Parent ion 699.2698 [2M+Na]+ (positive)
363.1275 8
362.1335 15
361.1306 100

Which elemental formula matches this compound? C17H23ClN2O3. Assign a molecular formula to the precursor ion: C34H46Cl2N4NaO6+. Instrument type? Bruker timsTOF Pro 2. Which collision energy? stepped 20/40/60 eV. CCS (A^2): 268.8.
